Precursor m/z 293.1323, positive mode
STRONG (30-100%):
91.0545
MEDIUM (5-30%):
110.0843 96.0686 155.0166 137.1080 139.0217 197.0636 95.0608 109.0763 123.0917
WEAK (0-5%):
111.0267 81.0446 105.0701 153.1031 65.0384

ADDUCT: [M+H]+
NEUTRAL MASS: 292.1245
FORMULA: C15H20N2O2S
FRAGMENTS: 197.0636 C10H13O2S+; 155.0166 C7H7O2S+; 139.0217 C7H7OS+; 137.1080 C8H13N2+; 110.0843 C6H10N2+; 96.0686 C5H8N2+; 95.0608 C5H7N2+; 91.0545 C7H7+
GROUPS: sulfone, benzene ring, imidazole
SMILES: Cc1cccc(S(=O)(=O)CCCn2cnc(C)c2C)c1
NAME: 4,5-dimethyl-1-[3-(3-methylbenzenesulfonyl)propyl]-1H-imidazole
INSTRUMENT: Bruker timsTOF Pro 2
COLLISION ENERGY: 40 eV
CCS: 168.0
